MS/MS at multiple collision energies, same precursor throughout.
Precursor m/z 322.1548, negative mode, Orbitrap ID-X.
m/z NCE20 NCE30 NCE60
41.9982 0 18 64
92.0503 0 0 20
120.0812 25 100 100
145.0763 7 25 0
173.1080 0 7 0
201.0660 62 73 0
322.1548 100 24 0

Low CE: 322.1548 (C19H20N3O2-) most intense. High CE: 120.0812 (C8H10N-) most intense.
1. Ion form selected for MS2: [M-H]-
2. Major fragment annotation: 201.0660 C11H9N2O2-; 145.0763 C9H9N2-; 120.0812 C8H10N-; 92.0503 C6H6N-; 41.9982 CNO-
3. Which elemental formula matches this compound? C19H21N3O2
4. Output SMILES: Cc1cc(C)cc(NC(=O)NC2CCN(c3ccccc3)C2=O)c1
5. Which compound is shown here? 1-(3,5-DIMETHYLPHENYL)-3-(2-OXO-1-PHENYLPYRROLIDIN-3-YL)UREA
